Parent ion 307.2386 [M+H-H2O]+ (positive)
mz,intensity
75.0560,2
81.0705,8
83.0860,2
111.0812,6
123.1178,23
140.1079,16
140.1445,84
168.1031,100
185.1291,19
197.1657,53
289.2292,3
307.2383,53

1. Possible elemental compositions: C18H32N2O3 (+1.8 ppm), C13H33ClN6O (+4.5 ppm), C18H35ClF2 (+7.3 ppm), C13H30F2N6O (-9.3 ppm); 12 CHNOPSFCl formulas within 10 ppm
2. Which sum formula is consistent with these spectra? C18H32N2O3
3. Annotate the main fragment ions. 197.1657 C11H21N2O+; 185.1291 C9H17N2O2+; 168.1031 C9H14NO2+; 140.1445 C9H18N+; 123.1178 C9H15+
4. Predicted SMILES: CC(O)(CNC(=O)CNC(=O)CC1CCCC1)C1CCCCC1
5. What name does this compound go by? N-(2-cyclohexyl-2-hydroxypropyl)-2-(2-cyclopentylacetamido)acetamide
6. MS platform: Bruker timsTOF Pro 2
7. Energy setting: 20 eV
8. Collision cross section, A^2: 184.1
